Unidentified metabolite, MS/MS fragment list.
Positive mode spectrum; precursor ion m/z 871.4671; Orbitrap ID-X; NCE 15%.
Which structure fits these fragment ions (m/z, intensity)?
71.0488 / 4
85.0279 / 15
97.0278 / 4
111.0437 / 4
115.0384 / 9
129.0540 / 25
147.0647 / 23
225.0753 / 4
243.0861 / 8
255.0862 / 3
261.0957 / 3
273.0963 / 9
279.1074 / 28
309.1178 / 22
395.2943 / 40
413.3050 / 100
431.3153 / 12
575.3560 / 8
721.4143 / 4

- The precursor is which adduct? [M+H]+
- Molecular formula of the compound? C44H70O17
- Chemical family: Lipids and lipid-like molecules / Steroids and steroid derivatives
- Name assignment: PolyphyllinH
- Suggested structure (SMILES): CC1CCC2(OC1)OC1CC3C4CC=C5CC(OC6OC(CO)C(OC7OC(CO)C(O)C7O)C(O)C6OC6OC(C)C(O)C(O)C6O)CCC5(C)C4CCC3(C)C1(O)C2C
- Which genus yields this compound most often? Paris
